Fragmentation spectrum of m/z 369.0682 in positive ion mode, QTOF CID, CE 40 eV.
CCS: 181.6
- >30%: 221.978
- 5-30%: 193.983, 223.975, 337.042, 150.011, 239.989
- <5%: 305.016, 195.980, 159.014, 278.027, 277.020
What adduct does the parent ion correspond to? [M+H]+
What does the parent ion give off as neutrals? CH4O (methanol) to 337.042
Elemental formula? C16H17ClN2O4S
Detected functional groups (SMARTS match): ester, amide, methoxy, benzene ring, thiazole, aryl chloride
Translate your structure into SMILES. COCCN(CC(=O)OC)C(=O)c1csc(-c2ccc(Cl)cc2)n1
